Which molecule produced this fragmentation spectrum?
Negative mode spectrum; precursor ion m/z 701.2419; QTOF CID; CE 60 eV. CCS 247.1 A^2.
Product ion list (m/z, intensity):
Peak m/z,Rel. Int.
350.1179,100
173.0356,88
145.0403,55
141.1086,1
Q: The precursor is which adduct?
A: [2M-H]-
Q: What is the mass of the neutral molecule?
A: 351.1253
Q: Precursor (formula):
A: C32H41N6O8S2-
Q: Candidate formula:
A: C16H21N3O4S
Q: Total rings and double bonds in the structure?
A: 8
Q: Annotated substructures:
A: amide; sulfone; benzene ring; piperidine; imidazole
Q: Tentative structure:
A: CS(=O)(=O)CC1CCN(C(=O)Cn2c(=O)[nH]c3ccccc32)CC1
